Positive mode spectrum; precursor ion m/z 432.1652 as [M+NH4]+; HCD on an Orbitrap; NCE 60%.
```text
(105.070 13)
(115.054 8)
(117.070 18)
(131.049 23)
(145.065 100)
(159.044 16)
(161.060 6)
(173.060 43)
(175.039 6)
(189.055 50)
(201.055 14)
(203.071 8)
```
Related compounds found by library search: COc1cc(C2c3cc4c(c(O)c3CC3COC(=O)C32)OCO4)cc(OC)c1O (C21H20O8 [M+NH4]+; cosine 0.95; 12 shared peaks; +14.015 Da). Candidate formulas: C15H23Cl2F3N6 (+0.1 ppm), C22H22O8 (-0.2 ppm), C17H29Cl2FN2O2S (+0.7 ppm), C14H17F3N10S (+0.8 ppm), C14H27Cl2F3N2O4 (+3.3 ppm); 101 CHNOPSFCl formulas within 5 ppm. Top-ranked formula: C22H22O8. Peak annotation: 189.055 C11H9O3+, 173.060 C11H9O2+, 145.065 C10H9O+. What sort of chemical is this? Lignan lactones. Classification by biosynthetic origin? Shikimates and Phenylpropanoids / Lignans / Arylnaphthalene and aryltetralin lignans. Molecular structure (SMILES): COc1cc(C2c3cc4c(c(O)c3CC3COC(=O)C32)OCO4)cc(OC)c1OC. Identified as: beta-Peltatin.
